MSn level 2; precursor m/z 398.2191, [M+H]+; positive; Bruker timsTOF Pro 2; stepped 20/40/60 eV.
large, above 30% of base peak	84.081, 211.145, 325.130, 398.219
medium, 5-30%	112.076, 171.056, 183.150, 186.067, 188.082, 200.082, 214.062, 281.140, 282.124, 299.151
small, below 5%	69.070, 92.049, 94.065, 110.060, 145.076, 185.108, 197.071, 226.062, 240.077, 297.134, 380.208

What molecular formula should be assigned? C21H27N5O3
What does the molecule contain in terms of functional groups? amide, urea, benzene ring, piperidine, pyrimidine
Assigned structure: CC(C)CNC(=O)N1CCCC(C(=O)Nc2ccc(Oc3ncccn3)cc2)C1
